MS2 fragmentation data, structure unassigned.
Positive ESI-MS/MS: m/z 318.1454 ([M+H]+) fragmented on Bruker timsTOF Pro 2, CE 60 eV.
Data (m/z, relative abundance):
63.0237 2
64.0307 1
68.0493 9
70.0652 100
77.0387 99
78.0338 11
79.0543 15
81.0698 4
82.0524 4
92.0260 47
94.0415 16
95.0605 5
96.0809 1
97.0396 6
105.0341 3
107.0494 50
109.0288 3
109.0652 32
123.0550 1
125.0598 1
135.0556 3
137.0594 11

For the [M+H]+ case the neutral comes to 318.1454 - 1.0073 = 317.1381 Da.
Mass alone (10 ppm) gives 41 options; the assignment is C16H19N3O4, error +1.8 ppm, RDBE 9.
Main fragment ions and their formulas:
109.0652 C7H9O+, loss of C9H11N3O3
107.0494 C7H7O+, loss of C9H13N3O3
92.0260 C4H2N3+, loss of C12H18O4
77.0387 C6H5+, loss of C10H15N3O4; phenyl
70.0652 C4H8N+, loss of C12H12N2O4; pyrrolinium (proline/pyrrolidine immonium)
Substructure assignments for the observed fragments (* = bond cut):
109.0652 *c1ccc(OC)cc1
107.0494 *c1ccc(OC)cc1
77.0387 *c1ccc(*)cc1
70.0652 *C1CCCN1*
These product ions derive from COc1ccc(OCCC(=O)N2CCCC2c2ncon2)cc1, molecular formula C16H19N3O4.
